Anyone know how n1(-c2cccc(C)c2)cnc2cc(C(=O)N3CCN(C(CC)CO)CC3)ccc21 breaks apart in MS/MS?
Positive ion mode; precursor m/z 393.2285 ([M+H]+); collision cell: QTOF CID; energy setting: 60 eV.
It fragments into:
MZ	Height
180.082	999
192.069	799
207.093	437
206.084	107
153.071	79
179.073	45
152.062	43
205.078	37
225.103	21
Ion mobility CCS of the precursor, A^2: 211.8
